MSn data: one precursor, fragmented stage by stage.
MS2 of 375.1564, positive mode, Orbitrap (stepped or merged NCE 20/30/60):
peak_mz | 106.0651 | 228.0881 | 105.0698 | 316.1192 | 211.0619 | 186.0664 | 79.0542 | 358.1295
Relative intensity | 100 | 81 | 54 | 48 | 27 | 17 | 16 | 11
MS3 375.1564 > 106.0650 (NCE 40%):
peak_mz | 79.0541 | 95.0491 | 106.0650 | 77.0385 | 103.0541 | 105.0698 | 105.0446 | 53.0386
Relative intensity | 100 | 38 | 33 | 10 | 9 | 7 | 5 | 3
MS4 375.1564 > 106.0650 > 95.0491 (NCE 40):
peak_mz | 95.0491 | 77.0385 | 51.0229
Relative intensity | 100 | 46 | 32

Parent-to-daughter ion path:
C20H19N6O2+ -(C13H11N5O2)-> C7H8N+
Which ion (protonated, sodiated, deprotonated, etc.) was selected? [M+H]+. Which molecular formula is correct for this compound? C20H18N6O2. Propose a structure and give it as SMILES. NC(=O)CC(Nc1nc2c(cnn2-c2ccccc2)c(=O)[nH]1)c1ccccc1.
